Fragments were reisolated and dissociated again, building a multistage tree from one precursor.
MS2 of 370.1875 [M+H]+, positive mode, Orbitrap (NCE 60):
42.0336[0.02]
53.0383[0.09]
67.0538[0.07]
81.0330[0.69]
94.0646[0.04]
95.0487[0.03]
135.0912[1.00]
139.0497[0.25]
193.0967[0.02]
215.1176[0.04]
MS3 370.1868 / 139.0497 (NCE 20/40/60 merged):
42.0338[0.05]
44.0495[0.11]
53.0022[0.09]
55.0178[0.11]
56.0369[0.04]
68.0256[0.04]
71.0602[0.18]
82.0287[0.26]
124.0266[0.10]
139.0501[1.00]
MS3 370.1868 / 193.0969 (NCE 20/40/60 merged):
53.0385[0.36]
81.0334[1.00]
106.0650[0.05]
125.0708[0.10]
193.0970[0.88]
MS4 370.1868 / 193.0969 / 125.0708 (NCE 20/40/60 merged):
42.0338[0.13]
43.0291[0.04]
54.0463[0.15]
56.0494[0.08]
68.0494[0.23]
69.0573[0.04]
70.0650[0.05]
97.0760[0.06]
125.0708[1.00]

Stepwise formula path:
C19H24N5O3+, minus C13H17N3O gives C6H7N2O2+
{"formula": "C19H23N5O3", "smiles": "COc1nn(C)cc1C(=O)N(Cc1ccco1)Cc1nn(C)c2c1CCC2"}
